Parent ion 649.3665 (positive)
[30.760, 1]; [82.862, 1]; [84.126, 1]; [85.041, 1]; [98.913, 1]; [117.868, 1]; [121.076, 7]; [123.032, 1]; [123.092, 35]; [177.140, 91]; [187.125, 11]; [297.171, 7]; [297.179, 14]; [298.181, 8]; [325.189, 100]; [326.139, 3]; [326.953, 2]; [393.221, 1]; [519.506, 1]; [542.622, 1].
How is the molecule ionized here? [2M+H]+. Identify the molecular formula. C16H20N8. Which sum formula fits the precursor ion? C32H41N16+. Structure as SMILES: CC1(C)CN(c2nccn3nnnc23)C1c1nccn1CC1CC1. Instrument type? Bruker timsTOF Pro 2. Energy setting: stepped 20/40/60 eV. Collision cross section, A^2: 232.6.
